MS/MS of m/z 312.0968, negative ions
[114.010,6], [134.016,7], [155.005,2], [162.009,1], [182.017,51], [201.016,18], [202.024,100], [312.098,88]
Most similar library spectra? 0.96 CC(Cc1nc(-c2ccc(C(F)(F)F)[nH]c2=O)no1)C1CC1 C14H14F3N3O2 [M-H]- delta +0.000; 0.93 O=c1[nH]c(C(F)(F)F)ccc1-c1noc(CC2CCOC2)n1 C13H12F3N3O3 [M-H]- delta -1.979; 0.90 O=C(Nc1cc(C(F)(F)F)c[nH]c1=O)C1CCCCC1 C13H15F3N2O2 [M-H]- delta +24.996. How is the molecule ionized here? [M-H]-. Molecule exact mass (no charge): 313.1038. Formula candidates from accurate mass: C14H14F3N3O2 (+0.8 ppm), C16H15N3O4 (-7.0 ppm), C20H12FN3 (+8.1 ppm); 46 CHNOPSFCl formulas within 10 ppm. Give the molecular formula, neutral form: C14H14F3N3O2. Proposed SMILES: CC(c1nc(-c2ccc(C(F)(F)F)[nH]c2=O)no1)C1CCC1. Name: 3-[5-(1-cyclobutylethyl)-1,2,4-oxadiazol-3-yl]-6-(trifluoromethyl)-1,2-dihydropyridin-2-one. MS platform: Bruker timsTOF Pro 2. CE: stepped 20/40/60 eV. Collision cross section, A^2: 169.9.
